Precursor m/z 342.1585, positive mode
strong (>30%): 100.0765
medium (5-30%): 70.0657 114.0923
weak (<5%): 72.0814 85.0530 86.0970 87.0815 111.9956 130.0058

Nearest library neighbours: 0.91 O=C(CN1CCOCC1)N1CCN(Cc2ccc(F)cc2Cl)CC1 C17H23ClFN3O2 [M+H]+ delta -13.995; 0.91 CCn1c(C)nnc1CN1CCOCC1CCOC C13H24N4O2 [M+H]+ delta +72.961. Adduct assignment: [M+H]+. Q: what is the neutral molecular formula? C16H24ClN3O3. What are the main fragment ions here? 114.0923 C6H12NO+, 100.0765 C5H10NO+, 72.0814 C4H10N+, 70.0657 C4H8N+. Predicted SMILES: CCC(C)(COc1ncccc1Cl)NC(=O)C1COCCN1C. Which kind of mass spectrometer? Bruker timsTOF Pro 2. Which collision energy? 60 eV. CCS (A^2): 180.2.
